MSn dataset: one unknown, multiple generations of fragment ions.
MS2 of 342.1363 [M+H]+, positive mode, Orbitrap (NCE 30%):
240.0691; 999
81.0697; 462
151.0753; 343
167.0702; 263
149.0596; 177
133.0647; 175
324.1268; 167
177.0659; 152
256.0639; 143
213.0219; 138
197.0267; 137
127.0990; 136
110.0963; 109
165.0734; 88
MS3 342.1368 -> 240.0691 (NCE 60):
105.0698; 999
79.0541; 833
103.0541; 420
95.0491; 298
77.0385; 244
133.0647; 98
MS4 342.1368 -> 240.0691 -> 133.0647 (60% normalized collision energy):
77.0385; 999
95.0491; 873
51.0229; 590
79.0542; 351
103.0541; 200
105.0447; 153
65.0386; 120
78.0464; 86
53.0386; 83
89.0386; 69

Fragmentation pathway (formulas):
C16H24NO5S+ -(C5H10O2)-> C11H14NO3S+ -(C2H5NO2S)-> C9H9O+
Q: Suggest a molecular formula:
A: C16H23NO5S
Q: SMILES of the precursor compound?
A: Cc1cc(C(=O)O)cc(S(=O)(=O)N(C)CC2CCCOC2)c1C
